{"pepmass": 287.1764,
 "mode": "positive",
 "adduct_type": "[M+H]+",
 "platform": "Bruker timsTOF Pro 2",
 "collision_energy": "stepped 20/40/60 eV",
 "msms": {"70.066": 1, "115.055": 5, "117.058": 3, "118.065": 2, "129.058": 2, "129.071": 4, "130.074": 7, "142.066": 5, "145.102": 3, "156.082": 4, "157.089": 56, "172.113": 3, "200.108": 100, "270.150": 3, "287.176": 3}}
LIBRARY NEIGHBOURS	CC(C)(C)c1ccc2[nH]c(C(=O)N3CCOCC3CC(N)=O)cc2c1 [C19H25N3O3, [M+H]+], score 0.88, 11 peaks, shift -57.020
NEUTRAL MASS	286.1681
CANDIDATE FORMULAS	C15H27O3P (-2.3 ppm), C16H27ClO2 (-2.9 ppm), C17H22N2O2 (+3.5 ppm), C12H23ClN6 (+6.5 ppm); 17 CHNOPSFCl formulas within 10 ppm
FORMULA	C17H22N2O2
SMILES	C=CC(CO)NC(=O)c1cc2cc(C(C)(C)C)ccc2[nH]1
